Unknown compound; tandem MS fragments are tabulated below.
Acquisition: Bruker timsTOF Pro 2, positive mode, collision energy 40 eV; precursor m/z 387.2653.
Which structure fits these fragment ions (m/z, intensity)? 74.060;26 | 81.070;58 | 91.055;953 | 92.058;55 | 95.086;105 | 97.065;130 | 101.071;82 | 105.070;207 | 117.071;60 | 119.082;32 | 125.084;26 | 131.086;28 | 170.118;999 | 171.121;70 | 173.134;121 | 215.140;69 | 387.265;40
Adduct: [M+H]+
Formula: C23H34N2O3
Smiles: O=C(CN1CCOC2(CCOCC2)C1)NC(c1ccccc1)C1CCCCC1
